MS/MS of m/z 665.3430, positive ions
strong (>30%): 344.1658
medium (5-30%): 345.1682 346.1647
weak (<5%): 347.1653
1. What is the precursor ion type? [2M+Na]+
2. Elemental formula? C18H27NO2S
3. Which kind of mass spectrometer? Bruker timsTOF Pro 2
4. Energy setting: 20 eV
5. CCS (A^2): 260.1
